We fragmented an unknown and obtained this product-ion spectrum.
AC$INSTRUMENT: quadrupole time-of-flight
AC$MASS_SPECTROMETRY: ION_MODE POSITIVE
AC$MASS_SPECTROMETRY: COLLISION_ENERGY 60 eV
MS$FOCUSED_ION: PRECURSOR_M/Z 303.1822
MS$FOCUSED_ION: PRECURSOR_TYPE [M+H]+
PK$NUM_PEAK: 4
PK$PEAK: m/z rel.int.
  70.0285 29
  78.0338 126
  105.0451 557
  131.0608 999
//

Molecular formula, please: C16H22N4O2
Output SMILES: CCC1(C)CN(C(=O)NCc2cn3ccccc3n2)CCO1
Identity: 2-ethyl-N-({imidazo[1,2-a]pyridin-2-yl}methyl)-2-methylmorpholine-4-carboxamide
